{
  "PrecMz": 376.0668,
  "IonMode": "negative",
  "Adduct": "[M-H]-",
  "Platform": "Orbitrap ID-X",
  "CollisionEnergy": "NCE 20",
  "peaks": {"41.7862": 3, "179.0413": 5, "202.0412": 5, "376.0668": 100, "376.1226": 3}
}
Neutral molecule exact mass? 377.0743
Formulas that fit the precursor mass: C18H14ClF2N3O2 (-0.5 ppm), C15H17F2NO6S (-1.0 ppm), C19H12FN5OS (-1.5 ppm), C10H11F3N9O2P (+4.1 ppm); 74 CHNOPSFCl formulas within 5 ppm
What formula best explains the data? C18H14ClF2N3O2
Structure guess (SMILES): O=C(NCC(O)c1cccc(Cl)c1)c1cn[nH]c1-c1c(F)cccc1F
